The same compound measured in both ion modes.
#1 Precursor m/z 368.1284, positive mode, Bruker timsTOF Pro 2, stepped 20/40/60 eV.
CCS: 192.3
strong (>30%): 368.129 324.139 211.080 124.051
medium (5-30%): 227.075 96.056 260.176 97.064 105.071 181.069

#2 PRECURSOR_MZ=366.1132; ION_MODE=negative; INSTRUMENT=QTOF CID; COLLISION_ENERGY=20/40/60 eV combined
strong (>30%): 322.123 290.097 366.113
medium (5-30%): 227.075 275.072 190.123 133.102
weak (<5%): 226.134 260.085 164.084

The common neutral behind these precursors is 367.1211 from 368.1284 as [M+H]+, 367.1205 from 366.1132 as [M-H]-.
Formula: C16H21N3O5S
Fragments: from the [M+H]+ precursor, 324.139 C15H22N3O3S+, 227.075 C11H15O3S+, 211.080 C11H15O2S+, 124.051 C5H6N3O+, 96.056 C4H6N3+
Name: 4-(5-tert-butyl-2-methoxybenzenesulfonamido)-1-methyl-1H-pyrazole-5-carboxylic acid
Smiles: COc1ccc(C(C)(C)C)cc1S(=O)(=O)Nc1cnn(C)c1C(=O)O
